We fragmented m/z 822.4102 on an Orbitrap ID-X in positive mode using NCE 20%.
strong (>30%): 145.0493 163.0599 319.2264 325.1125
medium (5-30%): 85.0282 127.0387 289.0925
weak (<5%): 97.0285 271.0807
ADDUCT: [M+NH4]+
FORMULA: C38H60O18
PRECURSOR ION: C38H64NO18+
FRAGMENTS: 325.1125 C12H21O10+, 319.2264 C20H31O3+, 163.0599 C6H11O5+, 145.0493 C6H9O4+, 85.0282 C4H5O2+
RDBE: 9
SMILES: C=C1CC23CCC4C(C)(C(=O)O)CCCC4(C)C2CCC1(OC1OC(CO)C(O)C(OC2OC(CO)C(O)C(O)C2O)C1OC1OC(CO)C(O)C(O)C1O)C3
NAME: Rebaudioside B
